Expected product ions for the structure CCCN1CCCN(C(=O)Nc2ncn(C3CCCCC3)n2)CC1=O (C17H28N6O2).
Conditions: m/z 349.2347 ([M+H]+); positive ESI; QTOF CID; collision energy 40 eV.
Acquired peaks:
ProductMz	norm. int.	ion
70.0665	26	C4H8N+
72.0822	72	C4H10N+
83.0868	22	C6H11+
86.0978	182	C5H12N+
100.0767	29	C5H10NO+
111.0309	918	C3H3N4O+
129.1397	127	C7H17N2+
155.1190	1000	C8H15N2O+
157.1339	185	C8H17N2O+
180.0525	36	C6H6N5O2+
183.1138	56	C9H15N2O2+
193.1091	192	C9H13N4O+
208.0834	109	C8H10N5O2+
221.1513	21	C10H17N6+
267.1570	29	C11H19N6O2+
290.1626	50	C14H20N5O2+
CCS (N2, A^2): 190.1
